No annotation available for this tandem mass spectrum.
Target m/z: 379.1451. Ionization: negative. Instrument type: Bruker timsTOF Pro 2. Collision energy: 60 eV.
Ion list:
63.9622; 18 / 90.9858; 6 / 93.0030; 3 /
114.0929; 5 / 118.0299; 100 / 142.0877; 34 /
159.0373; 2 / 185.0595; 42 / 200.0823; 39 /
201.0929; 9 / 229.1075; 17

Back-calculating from [M-H]-, 379.1451 + 1.0073 yields a neutral mass of 380.1524 Da.
My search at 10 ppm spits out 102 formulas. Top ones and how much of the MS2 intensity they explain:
C17H21F5N2O2 +0.2 ppm, 91%
C16H22FN6O2P -0.6 ppm, 93%
C17H24N4O4S +1.4 ppm, 100%
C15H29N2O5PS -2.9 ppm, 96%
C15H26FN2O6P +3.0 ppm, 93%
Formula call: C17H24N4O4S | +1.4 ppm | RDBE 8
Assign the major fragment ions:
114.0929 C6H12NO-, loss of C11H11N3O3S
93.0030 C2H5O2S-, loss of C15H18N4O2
90.9858 C2H3O2S-, loss of C15H20N4O2
63.9622 O2S-, loss of C17H23N4O2
Fragment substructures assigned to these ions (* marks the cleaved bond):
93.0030 *C(C)S(*)(=O)=O
90.9858 *C(C)S(*)(=O)=O
Annotation: COc1ccc(-c2nnc(S(=O)(=O)C(C)C(=O)NC(C)(C)C)n2C)cc1, C17H24N4O4S
